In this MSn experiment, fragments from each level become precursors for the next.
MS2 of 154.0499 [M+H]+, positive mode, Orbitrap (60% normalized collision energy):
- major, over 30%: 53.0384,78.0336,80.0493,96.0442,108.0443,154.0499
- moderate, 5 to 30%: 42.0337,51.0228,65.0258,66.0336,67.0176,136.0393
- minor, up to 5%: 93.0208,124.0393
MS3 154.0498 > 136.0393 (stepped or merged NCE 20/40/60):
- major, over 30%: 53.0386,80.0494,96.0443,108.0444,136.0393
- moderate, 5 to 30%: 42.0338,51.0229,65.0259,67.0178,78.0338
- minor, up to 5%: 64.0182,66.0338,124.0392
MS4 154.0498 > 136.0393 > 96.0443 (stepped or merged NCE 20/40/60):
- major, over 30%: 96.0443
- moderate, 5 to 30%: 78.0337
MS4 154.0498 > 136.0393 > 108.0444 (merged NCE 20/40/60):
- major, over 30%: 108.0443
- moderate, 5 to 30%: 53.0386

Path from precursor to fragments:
C7H8NO3+ -(H2O)-> C7H6NO2+ -(C2O)-> C5H6NO+
C7H8NO3+ -(H2O)-> C7H6NO2+ -(CO)-> C6H6NO+
{"formula": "C7H7NO3", "smiles": "Cn1cccc(C(=O)O)c1=O", "name": "1-methyl-2-oxo-1,2-dihydropyridine-3-carboxylic acid"}
